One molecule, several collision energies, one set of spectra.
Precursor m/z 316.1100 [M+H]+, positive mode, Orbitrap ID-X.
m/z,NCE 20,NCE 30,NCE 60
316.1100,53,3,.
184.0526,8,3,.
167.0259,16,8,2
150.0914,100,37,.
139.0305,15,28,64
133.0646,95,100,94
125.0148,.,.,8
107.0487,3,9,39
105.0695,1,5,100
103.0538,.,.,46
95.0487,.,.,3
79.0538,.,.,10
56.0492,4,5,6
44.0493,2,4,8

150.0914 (C9H12NO+) dominates at low energy and 105.0695 (C8H9+) at high energy.
Interpreted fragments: 167.0259 C9H8ClO+; 150.0914 C9H12NO+; 139.0305 C8H8Cl+; 133.0646 C9H9O+; 107.0487 C7H7O+; 105.0695 C8H9+; 103.0538 C8H7+
What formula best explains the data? C18H18ClNO2
Connectivity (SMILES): c12ccccc1OCC2CNC(=O)CCc1cccc(Cl)c1
